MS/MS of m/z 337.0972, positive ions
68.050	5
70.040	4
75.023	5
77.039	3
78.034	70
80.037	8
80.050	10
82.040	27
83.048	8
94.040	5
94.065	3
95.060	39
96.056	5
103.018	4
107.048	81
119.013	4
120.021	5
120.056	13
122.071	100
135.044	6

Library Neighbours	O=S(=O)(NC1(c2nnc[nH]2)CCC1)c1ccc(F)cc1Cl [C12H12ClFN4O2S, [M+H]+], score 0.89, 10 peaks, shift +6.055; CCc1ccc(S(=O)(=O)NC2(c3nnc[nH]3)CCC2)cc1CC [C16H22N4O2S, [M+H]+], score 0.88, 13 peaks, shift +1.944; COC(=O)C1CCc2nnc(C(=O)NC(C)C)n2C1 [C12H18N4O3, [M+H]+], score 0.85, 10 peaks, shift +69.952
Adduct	[M+H]+
Formula	C14H16N4O4S
Fragments	135.044 C8H7O2+; 122.071 C6H8N3+; 120.056 C6H6N3+; 107.048 C7H7O+; 96.056 C4H6N3+; 82.040 C3H4N3+; 80.037 C4H4N2+; 68.050 C4H6N+
Groups	ester; methoxy; sulfonamide; benzene ring
Smiles	O=S(=O)(NC1(c2nnc[nH]2)CCC1)c1cccc(C(=O)OC)c1
Instrument	Bruker timsTOF Pro 2
Collision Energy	60 eV
Ccs	178.5
